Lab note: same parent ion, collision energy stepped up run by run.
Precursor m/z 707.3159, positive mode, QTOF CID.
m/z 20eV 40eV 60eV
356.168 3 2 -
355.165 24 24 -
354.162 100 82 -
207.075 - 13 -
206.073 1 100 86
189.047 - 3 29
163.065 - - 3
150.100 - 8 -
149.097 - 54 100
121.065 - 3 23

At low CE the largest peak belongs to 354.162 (C20H21FN3O2+); by high CE, 149.097 (C10H13O+) is largest.
{"adduct": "[2M+H]+", "formula": "C20H20FN3O2", "smiles": "CCOc1cccc(C(C)NC(=O)c2c[nH]nc2-c2ccccc2F)c1"}
